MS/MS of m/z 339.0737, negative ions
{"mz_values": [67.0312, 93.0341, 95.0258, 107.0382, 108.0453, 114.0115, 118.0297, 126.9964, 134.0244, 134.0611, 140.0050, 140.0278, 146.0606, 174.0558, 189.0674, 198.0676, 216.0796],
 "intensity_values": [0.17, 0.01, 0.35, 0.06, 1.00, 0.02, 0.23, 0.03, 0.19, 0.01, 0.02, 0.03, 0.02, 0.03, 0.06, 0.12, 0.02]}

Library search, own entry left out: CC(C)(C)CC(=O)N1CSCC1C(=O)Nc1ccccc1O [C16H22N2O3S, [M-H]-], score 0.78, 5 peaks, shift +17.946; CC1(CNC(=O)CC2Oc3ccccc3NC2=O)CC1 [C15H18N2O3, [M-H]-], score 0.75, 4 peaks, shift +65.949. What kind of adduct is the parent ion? [M-H]-. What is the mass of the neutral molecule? 340.0806. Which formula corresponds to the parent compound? C14H14F2N4O2S. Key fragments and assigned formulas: 189.0674 C10H9N2O2-, 134.0244 C7H4NO2-, 118.0297 C7H4NO-, 108.0453 C6H6NO-. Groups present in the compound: lactam; benzene ring. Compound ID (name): 1-[2-(difluoromethoxy)phenyl]-3-[(3-methyl-1,2,4-thiadiazol-5-yl)amino]pyrrolidin-2-one. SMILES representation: Cc1nsc(NC2CCN(c3ccccc3OC(F)F)C2=O)n1. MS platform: Bruker timsTOF Pro 2. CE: 60 eV. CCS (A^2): 176.0.
